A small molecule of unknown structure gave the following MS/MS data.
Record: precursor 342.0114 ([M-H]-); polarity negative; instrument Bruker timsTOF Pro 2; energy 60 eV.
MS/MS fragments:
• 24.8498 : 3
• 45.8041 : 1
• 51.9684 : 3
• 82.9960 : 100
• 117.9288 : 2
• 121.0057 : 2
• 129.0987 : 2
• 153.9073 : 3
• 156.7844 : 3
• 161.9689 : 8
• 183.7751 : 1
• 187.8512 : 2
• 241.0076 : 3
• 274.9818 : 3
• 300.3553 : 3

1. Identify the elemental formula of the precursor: C13H12NO6S2-
2. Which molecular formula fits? C13H13NO6S2
3. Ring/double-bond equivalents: 8
4. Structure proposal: O=C(O)c1cc(S(=O)(=O)N2CCOCC2c2ccco2)cs1
